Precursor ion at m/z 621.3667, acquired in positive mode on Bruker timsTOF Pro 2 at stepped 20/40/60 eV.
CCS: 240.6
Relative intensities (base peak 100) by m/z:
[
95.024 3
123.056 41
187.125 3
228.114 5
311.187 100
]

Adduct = [2M+H]+
Formula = C18H22N4O
Fragments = 311.187 C18H23N4O+; 228.114 C13H14N3O+; 123.056 C6H7N2O+
Smiles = CCn1cc(C(=O)N2CC3CCCN3Cc3ccccc32)cn1
